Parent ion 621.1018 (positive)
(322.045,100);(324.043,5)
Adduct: [2M+Na]+
Formula: C13H14ClNO5
Instrument: Bruker timsTOF Pro 2
Collision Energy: 20/40/60 eV combined
Ccs: 225.1
